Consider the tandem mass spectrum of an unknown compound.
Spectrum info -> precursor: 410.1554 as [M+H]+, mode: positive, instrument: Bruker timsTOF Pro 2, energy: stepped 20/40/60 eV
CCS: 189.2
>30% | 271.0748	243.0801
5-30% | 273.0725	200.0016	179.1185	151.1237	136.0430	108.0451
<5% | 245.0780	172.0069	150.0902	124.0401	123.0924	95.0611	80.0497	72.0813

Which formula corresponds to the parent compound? C19H24FN3O4S. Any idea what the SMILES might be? CCN(CC)S(=O)(=O)c1ccc(=O)n(CC(=O)NCCc2ccc(F)cc2)c1.
